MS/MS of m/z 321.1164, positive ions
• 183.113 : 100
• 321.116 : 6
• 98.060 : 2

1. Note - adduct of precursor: [M+H]+
2. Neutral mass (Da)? 320.1096
3. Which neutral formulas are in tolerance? C14H21FO5S (-0.8 ppm), C12H15F3N4O3 (-1.6 ppm), C13H19F2N2O3P (-3.2 ppm); 27 CHNOPSFCl formulas within 5 ppm
4. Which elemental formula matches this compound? C12H15F3N4O3
5. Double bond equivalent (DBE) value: 6
6. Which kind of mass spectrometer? Orbitrap ID-X
7. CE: NCE 20%
